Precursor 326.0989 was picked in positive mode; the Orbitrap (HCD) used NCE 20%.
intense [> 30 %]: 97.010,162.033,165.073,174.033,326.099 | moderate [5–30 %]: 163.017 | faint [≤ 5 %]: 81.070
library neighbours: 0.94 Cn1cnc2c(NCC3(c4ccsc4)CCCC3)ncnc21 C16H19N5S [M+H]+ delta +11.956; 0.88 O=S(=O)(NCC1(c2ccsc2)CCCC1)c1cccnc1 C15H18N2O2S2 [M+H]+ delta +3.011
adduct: [M+H]+
neutral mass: 325.0919
formula: C14H19N3O2S2
precursor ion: C14H20N3O2S2+
fragments: 174.033 C5H8N3O2S+, 165.073 C10H13S+, 162.033 C4H8N3O2S+, 97.010 C5H5S+, 81.070 C6H9+
groups: sulfonamide; thiophene; imidazole
smiles: Cn1cnc(S(=O)(=O)NCC2(c3cccs3)CCCC2)c1
